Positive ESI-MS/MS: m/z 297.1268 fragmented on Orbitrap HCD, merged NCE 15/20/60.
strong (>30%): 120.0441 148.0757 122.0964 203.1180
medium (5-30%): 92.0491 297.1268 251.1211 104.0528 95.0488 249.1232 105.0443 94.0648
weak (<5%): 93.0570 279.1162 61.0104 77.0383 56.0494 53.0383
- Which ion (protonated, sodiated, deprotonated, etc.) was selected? [M+H]+
- Precursor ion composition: C14H21N2O3S+
- Top-ranked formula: C14H20N2O3S
- Substructure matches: carboxylic acid, urea, thioether, benzene ring
- Which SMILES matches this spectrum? CCN(C(=O)NC(CCSC)C(=O)O)c1ccccc1
